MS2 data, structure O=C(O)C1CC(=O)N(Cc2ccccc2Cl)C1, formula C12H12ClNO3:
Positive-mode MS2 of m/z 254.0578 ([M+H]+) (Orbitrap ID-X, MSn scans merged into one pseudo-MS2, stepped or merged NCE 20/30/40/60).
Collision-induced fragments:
m/z                  RelativeIntensity    Annotation
==============================================================
125.015              999                  C7H6Cl+
89.038               299                  C7H5+
99.000               143
90.046               133                  C7H6+
63.023               114
72.984               86
142.050              75                   C6H8NO3+
254.057              51                   C12H13ClNO3+
